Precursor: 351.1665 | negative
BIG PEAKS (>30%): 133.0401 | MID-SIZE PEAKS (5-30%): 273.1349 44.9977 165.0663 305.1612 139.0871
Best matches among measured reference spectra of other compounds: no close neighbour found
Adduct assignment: [M+HCOO]-
Which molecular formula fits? C15H22N4O3
Ion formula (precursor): C16H23N4O5-
In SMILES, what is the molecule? CNC1(CNC(=O)Nc2cccc(NC(=O)OC)c2)CCC1
MS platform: Orbitrap ID-X
Energy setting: NCE 20
